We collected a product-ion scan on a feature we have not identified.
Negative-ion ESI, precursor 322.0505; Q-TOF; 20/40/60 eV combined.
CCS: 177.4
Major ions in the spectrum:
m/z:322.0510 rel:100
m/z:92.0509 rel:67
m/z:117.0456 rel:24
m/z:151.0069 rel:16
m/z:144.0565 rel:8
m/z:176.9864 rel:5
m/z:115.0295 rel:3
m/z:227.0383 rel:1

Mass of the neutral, [M-H]- basis: 322.0505 + 1.0073 = 323.0578 Da
Accurate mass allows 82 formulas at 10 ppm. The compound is C16H10ClN5O (+1.2 ppm, 14 rings plus double bonds).
Explained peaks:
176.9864 C8H2ClN2O-, loss of C8H7N3
151.0069 C7H4ClN2-, loss of C9H5N3O
144.0565 C8H6N3-, loss of C8H3ClN2O
117.0456 C7H5N2-, loss of C9H4ClN3O
115.0295 C7H3N2-, loss of C9H6ClN3O
92.0509 C6H6N-, loss of C10H3ClN4O
Thus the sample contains N-(3-chloro-4-cyanophenyl)-2-phenyl-2H-1,2,3-triazole-4-carboxamide (C16H10ClN5O), drawn as N#Cc1ccc(NC(=O)c2cnn(-c3ccccc3)n2)cc1Cl.
